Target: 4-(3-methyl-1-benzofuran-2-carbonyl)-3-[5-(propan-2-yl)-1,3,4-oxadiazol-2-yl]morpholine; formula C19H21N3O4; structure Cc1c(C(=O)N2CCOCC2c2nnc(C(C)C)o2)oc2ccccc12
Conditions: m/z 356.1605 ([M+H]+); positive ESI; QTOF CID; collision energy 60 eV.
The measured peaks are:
pk 77.0389 0.14, pk 103.0551 0.49, pk 115.0549 0.06, pk 131.0502 0.07, pk 159.0450 1.00
CCS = 187.1
